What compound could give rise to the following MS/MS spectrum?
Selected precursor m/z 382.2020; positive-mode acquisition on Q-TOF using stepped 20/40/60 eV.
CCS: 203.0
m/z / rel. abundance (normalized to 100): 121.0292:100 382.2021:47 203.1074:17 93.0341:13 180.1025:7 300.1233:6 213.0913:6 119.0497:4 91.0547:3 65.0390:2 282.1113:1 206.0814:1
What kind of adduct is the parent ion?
[M+H]+
State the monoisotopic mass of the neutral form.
381.1940
What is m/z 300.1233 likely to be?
C17H18NO4+
Which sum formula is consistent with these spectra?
C23H27NO4
Which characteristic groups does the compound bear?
amide, phenol, benzene ring, morpholine
Connectivity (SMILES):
C(=O)(c1ccc(OC2CCCCC2)cc1)N1CCOC(c2cccc(O)c2)C1
Molecule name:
3-{4-[4-(cyclohexyloxy)benzoyl]morpholin-2-yl}phenol
